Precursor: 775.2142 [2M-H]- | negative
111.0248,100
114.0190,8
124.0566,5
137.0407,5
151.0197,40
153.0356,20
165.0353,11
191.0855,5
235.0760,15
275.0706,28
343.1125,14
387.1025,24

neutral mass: 388.1104
formula: C16H21FN2O6S
fragments: 235.0760 C8H15N2O4S-; 165.0353 C9H6FO2-; 153.0356 C8H6FO2-; 151.0197 C8H4FO2-; 111.0248 C6H4FO-
groups: carboxylic acid; amide; sulfonamide; benzene ring; piperidine; aryl fluoride
smiles: C(=O)(O)CN(C(=O)COc1ccc(F)cc1)C1CCN(S(C)(=O)=O)CC1
instrument: Bruker timsTOF Pro 2
collision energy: 60 eV
ccs: 267.3
